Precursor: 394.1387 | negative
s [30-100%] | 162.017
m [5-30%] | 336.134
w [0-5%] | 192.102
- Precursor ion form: [M-H]-
- Provide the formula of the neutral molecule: C19H20F3N3O3
- Structure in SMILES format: CCN(CC)C(=O)c1ccc(NC(=O)COc2cccc(C(F)(F)F)n2)cc1
- Which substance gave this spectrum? N,N-diethyl-4-(2-{[6-(trifluoromethyl)pyridin-2-yl]oxy}acetamido)benzamide
- Instrument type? Bruker timsTOF Pro 2
- CE: 40 eV
- CCS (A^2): 200.4
